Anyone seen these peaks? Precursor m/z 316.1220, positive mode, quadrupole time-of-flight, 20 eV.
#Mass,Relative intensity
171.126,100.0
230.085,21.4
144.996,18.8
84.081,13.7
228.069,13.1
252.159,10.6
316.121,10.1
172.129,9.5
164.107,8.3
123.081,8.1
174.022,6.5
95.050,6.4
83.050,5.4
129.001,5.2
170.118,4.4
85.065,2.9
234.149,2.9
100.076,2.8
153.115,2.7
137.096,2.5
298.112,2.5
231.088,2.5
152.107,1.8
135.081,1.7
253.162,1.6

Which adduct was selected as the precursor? [M+H]+
Mass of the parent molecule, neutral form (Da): 315.1140
Formula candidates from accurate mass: C15H17N5OS (-2.1 ppm), C14H21NO5S (+2.2 ppm), C16H18N3O2P (+3.4 ppm), C15H14FN5O2 (+5.0 ppm); 41 CHNOPSFCl formulas within 10 ppm
Provide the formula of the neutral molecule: C14H21NO5S
What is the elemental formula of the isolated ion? C14H22NO5S+
Proposed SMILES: Cc1ccc(S(=O)(=O)N2CC(C)(C)OC3(CCOC3)C2)o1
Which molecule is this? 7,7-dimethyl-9-[(5-methylfuran-2-yl)sulfonyl]-2,6-dioxa-9-azaspiro[4.5]decane
